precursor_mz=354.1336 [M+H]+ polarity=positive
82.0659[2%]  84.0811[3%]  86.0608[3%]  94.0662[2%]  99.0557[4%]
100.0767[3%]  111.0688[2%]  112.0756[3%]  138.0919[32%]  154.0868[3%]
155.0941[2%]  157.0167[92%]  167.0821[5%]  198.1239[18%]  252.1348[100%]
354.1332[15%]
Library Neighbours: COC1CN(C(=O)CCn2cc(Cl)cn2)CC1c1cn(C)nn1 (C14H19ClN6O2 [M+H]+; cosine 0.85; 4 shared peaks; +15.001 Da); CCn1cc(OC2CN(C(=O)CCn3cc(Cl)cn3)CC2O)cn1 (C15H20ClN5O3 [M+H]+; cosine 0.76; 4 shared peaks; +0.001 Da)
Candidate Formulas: C12H23N3O7S (+1.8 ppm), C15H20ClN5O3 (+2.4 ppm), C13H22ClF2N5S (+3.0 ppm), C16H15N7O3 (+7.6 ppm), C13H19ClF3N5O (+9.3 ppm); 76 CHNOPSFCl formulas within 10 ppm
Formula: C15H20ClN5O3
Precursor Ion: C15H21ClN5O3+
Name: 3-(4-chloro-1H-pyrazol-1-yl)-N-methyl-N-[(3S,4S)-4-[(1-methyl-1H-pyrazol-4-yl)oxy]oxolan-3-yl]propanamide
Smiles: CN(C(=O)CCn1cc(Cl)cn1)C1COCC1Oc1cnn(C)c1
Instrument: Bruker timsTOF Pro 2
Collision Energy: stepped 20/40/60 eV
Ccs: 174.9
